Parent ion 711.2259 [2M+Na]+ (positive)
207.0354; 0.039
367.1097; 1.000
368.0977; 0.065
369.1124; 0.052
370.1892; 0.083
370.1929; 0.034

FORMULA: C18H20N2O3S
INSTRUMENT: Bruker timsTOF Pro 2
COLLISION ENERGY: stepped 20/40/60 eV
